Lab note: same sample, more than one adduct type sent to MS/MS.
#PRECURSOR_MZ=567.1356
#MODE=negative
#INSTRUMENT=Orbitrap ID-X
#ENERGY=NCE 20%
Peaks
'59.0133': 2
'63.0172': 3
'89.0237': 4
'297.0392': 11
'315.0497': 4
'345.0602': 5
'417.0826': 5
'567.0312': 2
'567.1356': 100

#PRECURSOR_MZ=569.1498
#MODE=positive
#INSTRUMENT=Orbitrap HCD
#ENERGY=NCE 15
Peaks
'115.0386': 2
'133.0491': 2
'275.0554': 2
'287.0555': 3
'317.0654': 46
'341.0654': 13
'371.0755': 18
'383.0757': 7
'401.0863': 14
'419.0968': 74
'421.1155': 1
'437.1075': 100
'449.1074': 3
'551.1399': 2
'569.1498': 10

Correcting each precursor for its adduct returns 568.1429 from 567.1356 as [M-H]-, 568.1425 from 569.1498 as [M+H]+.
{"formula": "C25H28O15", "fragments": "from the [M+H]+ precursor, 437.1075 C20H21O11+; 419.0968 C20H19O10+; 401.0863 C20H17O9+; 371.0755 C19H15O8+; 317.0654 C16H13O7+", "np_class": "Shikimates and Phenylpropanoids / Xanthones / Plant xanthones", "smiles": "COc1cc2c(=O)c3c(O)c(C4OC(CO)C(O)C(O)C4OC4OCC(O)(CO)C4O)c(O)cc3oc2cc1O", "name": "Polygalaxanthone XI", "reported_from": "Polygala tenuifolia"}
